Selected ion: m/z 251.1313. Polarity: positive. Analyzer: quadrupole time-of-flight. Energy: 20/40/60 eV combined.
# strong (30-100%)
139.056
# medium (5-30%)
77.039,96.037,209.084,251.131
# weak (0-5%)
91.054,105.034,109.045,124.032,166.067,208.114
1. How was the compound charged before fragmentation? [M+H]+
2. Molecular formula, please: C12H15FN4O
3. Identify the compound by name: 5-[(3-fluoro-4-methoxyphenyl)methyl]-1-propyl-1H-1,2,3,4-tetrazole
4. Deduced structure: CCCn1nnnc1Cc1ccc(OC)c(F)c1
